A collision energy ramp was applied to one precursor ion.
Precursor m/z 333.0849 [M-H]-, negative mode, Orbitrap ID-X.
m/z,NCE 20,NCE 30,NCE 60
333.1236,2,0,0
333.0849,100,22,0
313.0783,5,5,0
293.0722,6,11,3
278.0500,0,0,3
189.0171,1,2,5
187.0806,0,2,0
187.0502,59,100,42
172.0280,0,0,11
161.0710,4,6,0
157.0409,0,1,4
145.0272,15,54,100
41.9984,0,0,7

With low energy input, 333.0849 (C17H12F3N2O2-) is the prominent product ion; with high energy input, 145.0272 (C7H4F3-) is.
formula: C17H13F3N2O2
smiles: CN1C(=O)Cc2cc(NC(=O)c3ccccc3C(F)(F)F)ccc21
